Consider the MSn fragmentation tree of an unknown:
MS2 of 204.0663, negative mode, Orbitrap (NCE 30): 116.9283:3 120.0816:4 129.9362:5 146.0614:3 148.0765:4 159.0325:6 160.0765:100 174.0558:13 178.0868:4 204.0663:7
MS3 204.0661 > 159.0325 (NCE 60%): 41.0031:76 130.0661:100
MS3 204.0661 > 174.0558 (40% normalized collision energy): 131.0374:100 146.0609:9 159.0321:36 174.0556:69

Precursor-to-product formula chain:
C11H10NO3- -(C2H5O)-> C9H5NO2-
C11H10NO3- -(CH2O)-> C10H8NO2-
How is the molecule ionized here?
[M-H]-
Provide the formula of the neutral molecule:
C11H11NO3
Please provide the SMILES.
CN1C(=O)CCc2ccc(C(=O)O)cc21
